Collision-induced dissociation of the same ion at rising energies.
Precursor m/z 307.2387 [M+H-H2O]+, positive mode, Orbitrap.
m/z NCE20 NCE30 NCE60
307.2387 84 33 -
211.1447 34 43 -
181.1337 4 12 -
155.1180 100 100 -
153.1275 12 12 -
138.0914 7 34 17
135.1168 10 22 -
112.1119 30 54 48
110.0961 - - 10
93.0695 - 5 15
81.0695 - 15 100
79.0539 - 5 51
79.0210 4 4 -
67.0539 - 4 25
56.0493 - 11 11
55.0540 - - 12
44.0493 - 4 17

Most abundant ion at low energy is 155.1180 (C8H15N2O+); at high energy it is 81.0695 (C6H9+).
{"formula": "C18H32N2O3", "smiles": "CN(CC1(O)CCCC1)C(=O)NC1CCOC2(CCCCC2)C1"}
